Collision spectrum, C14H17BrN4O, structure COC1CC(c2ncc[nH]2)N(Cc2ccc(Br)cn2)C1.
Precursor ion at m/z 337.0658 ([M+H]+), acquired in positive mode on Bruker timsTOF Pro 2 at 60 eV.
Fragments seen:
**minor (<5%)** 80.050 [C5H6N+], 157.961 [C5H5BrN+], 187.972, 207.977 [C9H7BrN+]
**intermediate (5-30%)** 90.035 [C6H4N+], 91.042 [C6H5N+], 142.950, 237.002 [C10H10BrN2+]
**dominant (>30%)** 169.961 [C6H5BrN+]
CCS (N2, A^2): 168.1
